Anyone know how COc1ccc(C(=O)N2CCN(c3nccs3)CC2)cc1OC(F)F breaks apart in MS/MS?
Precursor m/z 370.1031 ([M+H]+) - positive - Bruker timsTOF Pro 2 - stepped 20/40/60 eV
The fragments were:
**high** 201.037
**mid** 95.029,110.017,151.040,370.103
**low** 77.039,123.045,173.042
Ion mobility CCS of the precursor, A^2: 179.7
